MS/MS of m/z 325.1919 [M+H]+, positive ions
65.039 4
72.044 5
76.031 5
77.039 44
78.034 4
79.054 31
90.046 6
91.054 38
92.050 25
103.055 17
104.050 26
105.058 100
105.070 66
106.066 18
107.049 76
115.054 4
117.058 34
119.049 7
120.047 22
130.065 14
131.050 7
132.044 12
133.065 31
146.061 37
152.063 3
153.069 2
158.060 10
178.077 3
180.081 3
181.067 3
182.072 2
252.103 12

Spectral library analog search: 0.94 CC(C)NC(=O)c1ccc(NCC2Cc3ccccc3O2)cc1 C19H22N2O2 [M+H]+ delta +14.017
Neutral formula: C20H24N2O2
Which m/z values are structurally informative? 91.054 = benzyl/tropylium; 77.039 = phenyl
Which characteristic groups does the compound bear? amide, aniline nitrogen, benzene ring
Suggested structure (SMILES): CCN(CC)C(=O)c1ccc(NCC2Cc3ccccc3O2)cc1
MS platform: Bruker timsTOF Pro 2
Energy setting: 60 eV
CCS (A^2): 184.2
